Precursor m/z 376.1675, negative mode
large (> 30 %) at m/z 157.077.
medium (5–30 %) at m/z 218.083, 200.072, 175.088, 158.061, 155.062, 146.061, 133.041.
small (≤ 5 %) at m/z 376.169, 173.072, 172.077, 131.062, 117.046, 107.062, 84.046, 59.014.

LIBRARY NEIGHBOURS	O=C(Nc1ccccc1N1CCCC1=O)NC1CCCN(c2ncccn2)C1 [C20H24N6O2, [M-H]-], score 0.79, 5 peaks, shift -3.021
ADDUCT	[M-H]-
FORMULA	C22H23N3O3
FRAGMENTS	175.088 C10H11N2O-; 158.061 C10H8NO-; 157.077 C10H9N2-
GROUPS	amide, lactam, benzene ring
SMILES	O=C1Cc2cc(CCCC(=O)Nc3ccccc3N3CCCC3=O)ccc2N1
INSTRUMENT	Orbitrap ID-X
COLLISION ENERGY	NCE 45%
